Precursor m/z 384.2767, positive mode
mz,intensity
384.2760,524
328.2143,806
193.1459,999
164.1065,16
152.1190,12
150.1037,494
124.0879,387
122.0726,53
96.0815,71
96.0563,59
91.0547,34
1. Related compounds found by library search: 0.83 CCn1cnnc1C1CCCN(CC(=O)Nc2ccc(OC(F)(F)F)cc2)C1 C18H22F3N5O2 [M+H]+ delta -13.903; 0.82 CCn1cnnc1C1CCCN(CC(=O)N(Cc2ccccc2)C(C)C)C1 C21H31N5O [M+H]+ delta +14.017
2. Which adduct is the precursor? [M+H]+
3. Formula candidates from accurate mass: C22H33N5O (+2.4 ppm), C21H38ClN3O (-2.4 ppm), C19H37N5OS (-6.4 ppm), C15H38N5O4P (+8.6 ppm), C16H38FN5O2S (-9.4 ppm); 20 CHNOPSFCl formulas within 10 ppm
4. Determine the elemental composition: C22H33N5O
5. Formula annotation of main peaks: 328.2143 C18H26N5O+; 193.1459 C10H17N4+; 150.1037 C8H12N3+
6. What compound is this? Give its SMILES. CCn1cnnc1C1CCCN(CC(=O)N(Cc2ccccc2)C(C)(C)C)C1
7. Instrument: Bruker timsTOF Pro 2
8. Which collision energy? stepped 20/40/60 eV
9. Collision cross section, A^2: 198.7
